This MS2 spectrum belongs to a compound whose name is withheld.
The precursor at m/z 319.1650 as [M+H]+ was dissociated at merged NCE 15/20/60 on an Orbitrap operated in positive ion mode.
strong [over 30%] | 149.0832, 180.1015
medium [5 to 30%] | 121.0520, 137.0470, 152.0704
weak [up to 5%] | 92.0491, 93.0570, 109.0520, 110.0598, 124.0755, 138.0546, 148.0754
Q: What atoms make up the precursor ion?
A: C17H23N2O4+
Q: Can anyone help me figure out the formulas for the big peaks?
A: 180.1015 C10H14NO2+; 149.0832 C9H11NO+; 121.0520 C7H7NO+
Q: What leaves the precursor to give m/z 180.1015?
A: C7H9NO2
Q: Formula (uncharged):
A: C17H22N2O4
Q: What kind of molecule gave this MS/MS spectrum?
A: Benzenoids > Phenol ethers > Aminophenyl ethers
Q: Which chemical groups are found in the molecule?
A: methoxy, aniline nitrogen, benzene ring
Q: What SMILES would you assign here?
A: COc1cc(N)ccc1OCCCOc1ccc(N)cc1OC
Q: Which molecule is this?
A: 4-[3-(4-amino-2-methoxyphenoxy)propoxy]-3-methoxyaniline
